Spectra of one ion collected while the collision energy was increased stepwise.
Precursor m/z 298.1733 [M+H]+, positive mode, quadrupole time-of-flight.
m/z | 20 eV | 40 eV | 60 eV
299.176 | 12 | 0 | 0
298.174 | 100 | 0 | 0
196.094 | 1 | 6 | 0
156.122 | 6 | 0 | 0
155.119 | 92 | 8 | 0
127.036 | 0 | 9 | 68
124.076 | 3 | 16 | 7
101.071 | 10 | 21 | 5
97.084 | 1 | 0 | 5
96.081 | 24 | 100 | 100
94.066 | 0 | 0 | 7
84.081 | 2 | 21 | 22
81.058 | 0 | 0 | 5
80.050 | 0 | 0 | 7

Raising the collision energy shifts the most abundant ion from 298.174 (C15H22F2N3O+) to 96.081 (C6H10N+).
Major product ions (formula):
155.119 C8H15N2O+, 127.036 C7H5F2+, 124.076 C7H10NO+, 101.071 C4H9N2O+, 96.081 C6H10N+, 84.081 C5H10N+
What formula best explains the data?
C15H21F2N3O
Which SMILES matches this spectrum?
C(NC1CCN(CC(=O)NC)CC1)c1c(F)cccc1F
